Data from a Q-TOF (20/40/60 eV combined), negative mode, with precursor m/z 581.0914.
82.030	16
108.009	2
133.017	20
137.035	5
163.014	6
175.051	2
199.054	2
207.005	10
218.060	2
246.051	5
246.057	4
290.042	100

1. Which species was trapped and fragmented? [2M-H]-
2. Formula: C12H9N3O6
3. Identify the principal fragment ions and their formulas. 290.042 C12H8N3O6-, 207.005 C8H3N2O5-, 163.014 C7H3N2O3-, 137.035 C6H5N2O2-, 82.030 C4H4NO-
4. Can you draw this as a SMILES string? Cc1cc(C(=O)Nc2cc(C(=O)O)cc([N+](=O)[O-])c2)no1
